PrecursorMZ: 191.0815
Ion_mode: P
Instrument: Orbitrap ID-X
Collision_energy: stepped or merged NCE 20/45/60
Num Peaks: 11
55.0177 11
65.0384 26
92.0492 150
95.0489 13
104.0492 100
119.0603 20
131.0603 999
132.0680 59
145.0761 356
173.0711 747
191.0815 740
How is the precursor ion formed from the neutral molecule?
[M+H]+
What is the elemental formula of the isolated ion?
C10H11N2O2+
The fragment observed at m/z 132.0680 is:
C8H8N2+
Formula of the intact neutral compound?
C10H10N2O2
Chemotaxonomic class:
Organoheterocyclic compounds > Benzimidazoles
Can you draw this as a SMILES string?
O=C(O)CCc1nc2ccccc2[nH]1
Can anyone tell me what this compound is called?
Procodazole
